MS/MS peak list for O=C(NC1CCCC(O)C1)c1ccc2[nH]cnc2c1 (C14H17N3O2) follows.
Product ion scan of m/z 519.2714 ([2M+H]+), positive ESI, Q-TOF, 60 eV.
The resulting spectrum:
119.0608 13 C7H7N2+
145.0402 82 C8H5N2O+
162.0665 100 C8H8N3O+
260.1389 99 C14H18N3O2+
CCS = 233.6
